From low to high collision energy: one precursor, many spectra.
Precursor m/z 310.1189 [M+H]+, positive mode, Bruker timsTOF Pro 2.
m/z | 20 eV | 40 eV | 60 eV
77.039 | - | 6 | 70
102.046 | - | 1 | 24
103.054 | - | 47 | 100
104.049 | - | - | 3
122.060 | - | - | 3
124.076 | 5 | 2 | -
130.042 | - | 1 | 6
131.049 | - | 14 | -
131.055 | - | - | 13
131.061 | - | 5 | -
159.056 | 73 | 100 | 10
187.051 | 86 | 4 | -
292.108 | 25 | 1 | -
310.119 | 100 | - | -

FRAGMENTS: 292.108 C17H14N3O2+; 187.051 C10H7N2O2+; 159.056 C9H7N2O+; 77.039 C6H5+
FORMULA: C17H15N3O3
SMILES: c1ccc2c(CC(=O)Nc3ccc(OC)cc3)n[nH]c(=O)c2c1
